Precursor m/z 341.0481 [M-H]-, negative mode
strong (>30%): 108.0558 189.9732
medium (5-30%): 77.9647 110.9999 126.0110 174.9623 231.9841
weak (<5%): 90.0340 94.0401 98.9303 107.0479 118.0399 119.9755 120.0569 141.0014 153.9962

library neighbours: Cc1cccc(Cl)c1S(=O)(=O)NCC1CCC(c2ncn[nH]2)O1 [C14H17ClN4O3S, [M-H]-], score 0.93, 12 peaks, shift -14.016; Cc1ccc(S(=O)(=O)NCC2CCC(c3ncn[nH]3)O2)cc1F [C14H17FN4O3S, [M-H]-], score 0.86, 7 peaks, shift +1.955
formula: C13H15ClN4O3S
fragments: 189.9732 C6H5ClNO2S-; 174.9623 C6H4ClO2S-; 108.0558 C5H6N3-
rdbe: 8
groups: sulfonamide, benzene ring, aryl chloride
smiles: O=S(=O)(NCC1CCC(c2ncn[nH]2)O1)c1ccccc1Cl
instrument: Bruker timsTOF Pro 2
collision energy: 40 eV
ccs: 170.1
